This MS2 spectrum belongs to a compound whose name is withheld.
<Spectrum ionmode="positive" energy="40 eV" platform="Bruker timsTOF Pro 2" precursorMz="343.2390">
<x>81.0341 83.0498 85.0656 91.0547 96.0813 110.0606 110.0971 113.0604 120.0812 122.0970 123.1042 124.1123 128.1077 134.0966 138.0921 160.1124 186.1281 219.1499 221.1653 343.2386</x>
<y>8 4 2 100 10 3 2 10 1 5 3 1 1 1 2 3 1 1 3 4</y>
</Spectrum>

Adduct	[M+H]+
Formula	C21H30N2O2
Smiles	COCC1(C(=O)N2CCC3C(CCCN3Cc3ccccc3)C2)CC1
